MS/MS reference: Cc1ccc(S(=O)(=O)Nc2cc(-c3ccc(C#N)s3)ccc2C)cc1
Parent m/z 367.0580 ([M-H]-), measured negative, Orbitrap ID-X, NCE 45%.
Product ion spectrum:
Big peaks, > 30 %: m/z 155.017 [C7H7O2S-]
Mid-size peaks, 5–30 %: m/z 63.962 [O2S-] 91.055 [C7H7-]
Small peaks, ≤ 5 %: m/z 107.050
